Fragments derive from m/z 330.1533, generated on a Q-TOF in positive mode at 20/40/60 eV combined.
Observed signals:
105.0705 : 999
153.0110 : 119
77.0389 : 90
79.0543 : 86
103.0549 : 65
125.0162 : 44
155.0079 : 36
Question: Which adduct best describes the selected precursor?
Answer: [M+H]+
Question: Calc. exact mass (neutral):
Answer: 329.1449
Question: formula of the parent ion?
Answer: C19H24NO2S+
Question: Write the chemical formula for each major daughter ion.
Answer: 105.0705 C8H9+, 103.0549 C8H7+, 79.0543 C6H7+, 77.0389 C6H5+
Question: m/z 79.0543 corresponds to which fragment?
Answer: C6H7+
Question: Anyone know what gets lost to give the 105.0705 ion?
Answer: C11H15NO2S
Question: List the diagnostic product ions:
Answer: 77.0389 = phenyl
Question: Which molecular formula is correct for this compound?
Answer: C19H23NO2S
Question: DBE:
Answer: 9
Question: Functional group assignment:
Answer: amide, benzene ring
Question: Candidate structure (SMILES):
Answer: Cc1ccccc1CCNC(=O)CS(=O)Cc1ccccc1C
Question: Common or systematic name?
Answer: N-[2-(2-methylphenyl)ethyl]-2-[(2-methylphenyl)methanesulfinyl]acetamide
